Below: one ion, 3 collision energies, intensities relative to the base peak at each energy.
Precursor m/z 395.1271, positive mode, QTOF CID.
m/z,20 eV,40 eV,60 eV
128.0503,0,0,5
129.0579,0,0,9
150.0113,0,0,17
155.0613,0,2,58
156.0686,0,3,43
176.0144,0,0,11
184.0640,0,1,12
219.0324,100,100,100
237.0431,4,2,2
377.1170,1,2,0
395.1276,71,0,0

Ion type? [M+H]+
Which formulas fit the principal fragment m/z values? 219.0324 C11H8ClN2O+, 156.0686 C10H8N2+, 155.0613 C10H7N2+
Empirical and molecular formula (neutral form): C21H19ClN4O2
Proposed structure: Cc1cc(C(=O)Nc2ccc3c(c2)C(=O)N(C)CC3)nn1-c1cccc(Cl)c1
